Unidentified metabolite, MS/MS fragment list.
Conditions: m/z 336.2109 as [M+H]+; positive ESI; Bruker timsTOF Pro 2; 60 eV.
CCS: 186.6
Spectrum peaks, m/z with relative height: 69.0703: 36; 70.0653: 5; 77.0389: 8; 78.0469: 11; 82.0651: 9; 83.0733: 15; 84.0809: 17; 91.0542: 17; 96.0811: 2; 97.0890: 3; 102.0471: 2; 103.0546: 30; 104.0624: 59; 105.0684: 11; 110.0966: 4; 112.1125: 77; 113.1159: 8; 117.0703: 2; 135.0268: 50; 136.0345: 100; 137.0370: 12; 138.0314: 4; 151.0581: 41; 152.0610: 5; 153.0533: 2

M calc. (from [M+H]+): 336.2109 - 1.0073 = 335.2036 Da
Note: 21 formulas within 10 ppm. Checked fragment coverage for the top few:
C18H29N3OS +1.5 ppm, 92%
C10H25N9O4 +2.0 ppm, 70%
C11H26FN9S +6.1 ppm, 76%
C18H29N3OS (+1.5 ppm, RDBE 6) gives the best fit to the product ions.
Peak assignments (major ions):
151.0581 C9H11S+, loss of C9H19N3O
136.0345 C8H8S+, loss of C10H22N3O
135.0268 C8H7S+, loss of C10H23N3O
112.1125 C7H14N+, loss of C11H16N2OS
104.0624 C8H8+, loss of C10H22N3OS
Pretty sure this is 1-(1,3-dimethylpiperidin-4-yl)-1-methyl-3-{1-[4-(methylsulfanyl)phenyl]ethyl}urea, C18H29N3OS, SMILES CN(C(=O)NC(C)c1ccc(SC)cc1)C1CCN(C)CC1C.
